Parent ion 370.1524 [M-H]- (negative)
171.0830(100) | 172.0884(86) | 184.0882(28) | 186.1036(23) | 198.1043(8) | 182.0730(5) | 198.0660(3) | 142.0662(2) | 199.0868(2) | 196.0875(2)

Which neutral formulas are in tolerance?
C18H21N5O4 (+0.9 ppm), C11H27ClN7O3P (-1.3 ppm), C21H20F3N3 (-3.4 ppm), C12H26ClN5O6 (+6.8 ppm), C13H19F2N9O2 (-8.9 ppm); 70 CHNOPSFCl formulas within 10 ppm
Formula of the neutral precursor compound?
C18H21N5O4
Major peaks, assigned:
198.1043 C12H12N3-; 186.1036 C11H12N3-; 184.0882 C11H10N3-; 182.0730 C11H8N3-; 172.0884 C10H10N3-
Rings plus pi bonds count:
11
Structural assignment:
Cc1noc(COCC(=O)Nc2cc(-c3ccccc3C)nn2CCO)n1
MS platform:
Bruker timsTOF Pro 2
Collision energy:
60 eV
Collision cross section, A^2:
198.9
